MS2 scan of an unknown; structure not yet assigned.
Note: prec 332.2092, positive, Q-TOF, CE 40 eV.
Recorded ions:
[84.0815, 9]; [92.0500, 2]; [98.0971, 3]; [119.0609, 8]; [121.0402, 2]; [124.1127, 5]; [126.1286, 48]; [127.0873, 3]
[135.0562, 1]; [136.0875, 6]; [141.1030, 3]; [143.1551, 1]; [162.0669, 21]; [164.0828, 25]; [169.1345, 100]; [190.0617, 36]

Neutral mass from [M+H]+: 332.2092 - 1.0073 = 331.2019 Da.
16 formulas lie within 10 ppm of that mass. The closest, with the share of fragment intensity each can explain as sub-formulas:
C17H25N5O2 +3.3 ppm, 100%
C12H26ClN9 +5.9 ppm, 97%
C12H23F2N9 -7.6 ppm, 87%
Formula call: C17H25N5O2 | +3.3 ppm | RDBE 8
Given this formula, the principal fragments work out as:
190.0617 C9H8N3O2+, loss of C8H18N2
169.1345 C9H17N2O+, loss of C8H9N3O
164.0828 C8H10N3O+, loss of C9H16N2O
162.0669 C8H8N3O+, loss of C9H18N2O
126.1286 C8H16N+, loss of C9H10N4O2
Annotation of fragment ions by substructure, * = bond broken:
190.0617 *C(=O)Nc1cc(-c2ccco2)nn1C
169.1345 *C(=O)NC1CCN(CCC)CC1
164.0828 *Nc1cc(-c2ccco2)nn1C
162.0669 *Nc1cc(-c2ccco2)nn1C
The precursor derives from 3-[3-(furan-2-yl)-1-methyl-1H-pyrazol-5-yl]-1-(1-propylpiperidin-4-yl)urea (C17H25N5O2), SMILES CCCN1CCC(NC(=O)Nc2cc(-c3ccco3)nn2C)CC1.
